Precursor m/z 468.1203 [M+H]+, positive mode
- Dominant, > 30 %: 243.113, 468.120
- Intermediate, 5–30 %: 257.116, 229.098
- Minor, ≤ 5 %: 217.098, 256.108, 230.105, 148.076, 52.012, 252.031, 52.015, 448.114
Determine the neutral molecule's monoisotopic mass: 467.1127
Candidate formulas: C14H20F3N9O2S2 (-0.7 ppm), C21H20F3N3O4S (+0.8 ppm), C18H25Cl2F2N5OS (+1.1 ppm), C17H24F6NO3PS (+2.5 ppm), C27H15F6N (+4.6 ppm); 170 CHNOPSFCl formulas within 5 ppm
From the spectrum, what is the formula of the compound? C21H20F3N3O4S
Structure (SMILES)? C(CNS(=O)(=O)c1ccccc1C(F)(F)F)n1nc(-c2ccc(OCC)cc2)ccc1=O
Which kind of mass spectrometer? Orbitrap ID-X
Energy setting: 20% (normalized)
